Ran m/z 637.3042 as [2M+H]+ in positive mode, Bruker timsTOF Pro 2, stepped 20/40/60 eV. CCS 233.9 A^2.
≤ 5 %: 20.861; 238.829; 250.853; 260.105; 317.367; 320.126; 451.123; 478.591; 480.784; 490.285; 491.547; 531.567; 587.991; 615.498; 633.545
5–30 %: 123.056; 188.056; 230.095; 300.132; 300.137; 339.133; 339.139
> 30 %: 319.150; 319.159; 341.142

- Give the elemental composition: C16H19FN4O2
- Ion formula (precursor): C32H39F2N8O4+
- What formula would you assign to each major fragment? 123.056 C6H7N2O+
- Does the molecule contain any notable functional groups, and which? lactam; alcohol; benzene ring; aryl fluoride
- Structure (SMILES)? Cc1cc(F)ccc1N1CCCC(n2cc(CCO)nn2)C1=O
- Compound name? 1-(4-fluoro-2-methylphenyl)-3-[4-(2-hydroxyethyl)-1H-1,2,3-triazol-1-yl]piperidin-2-one
